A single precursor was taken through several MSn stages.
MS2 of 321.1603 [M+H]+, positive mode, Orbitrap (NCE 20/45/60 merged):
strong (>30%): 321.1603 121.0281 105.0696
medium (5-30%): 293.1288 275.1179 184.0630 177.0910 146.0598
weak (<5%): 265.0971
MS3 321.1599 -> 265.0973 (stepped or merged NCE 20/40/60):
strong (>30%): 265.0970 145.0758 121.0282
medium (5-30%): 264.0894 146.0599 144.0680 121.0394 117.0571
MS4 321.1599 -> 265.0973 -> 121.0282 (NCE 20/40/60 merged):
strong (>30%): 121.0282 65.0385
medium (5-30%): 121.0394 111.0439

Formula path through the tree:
C20H21N2O2+ -(C4H8)-> C16H13N2O2+ -(C9H8N2)-> C7H5O2+
- Provide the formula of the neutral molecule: C20H20N2O2
- Translate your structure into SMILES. CC(C)COc1ccc(C(=O)Nc2cccc3ncccc23)cc1
